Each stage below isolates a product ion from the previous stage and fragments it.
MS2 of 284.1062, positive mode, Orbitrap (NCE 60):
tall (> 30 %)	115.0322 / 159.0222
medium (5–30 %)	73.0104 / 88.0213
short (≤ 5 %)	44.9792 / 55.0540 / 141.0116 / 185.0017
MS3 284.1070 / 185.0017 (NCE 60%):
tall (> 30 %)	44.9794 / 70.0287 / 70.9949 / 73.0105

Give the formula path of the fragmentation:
C12H18N3O3S+, minus C6H13N gives C6H5N2O3S+
- What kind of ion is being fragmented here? [M+H]+
- Proposed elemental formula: C12H17N3O3S
- What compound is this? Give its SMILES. c1(C)nc(NC(=O)NCC2CC2)sc1C(=O)OCC
